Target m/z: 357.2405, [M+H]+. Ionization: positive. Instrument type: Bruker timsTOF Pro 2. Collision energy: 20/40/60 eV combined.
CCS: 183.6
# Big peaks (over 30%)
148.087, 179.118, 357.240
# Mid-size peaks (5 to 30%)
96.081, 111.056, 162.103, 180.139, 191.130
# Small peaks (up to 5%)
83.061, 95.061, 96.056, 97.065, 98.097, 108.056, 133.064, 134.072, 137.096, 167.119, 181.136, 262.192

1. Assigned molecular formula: C19H28N6O
2. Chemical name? N-(1-{[(2R,3S)-2-(1-methyl-1H-imidazol-2-yl)oxan-3-yl]methyl}piperidin-4-yl)pyridazin-3-amine
3. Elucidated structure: c1cnc(C2OCCCC2CN2CCC(Nc3cccnn3)CC2)n1C
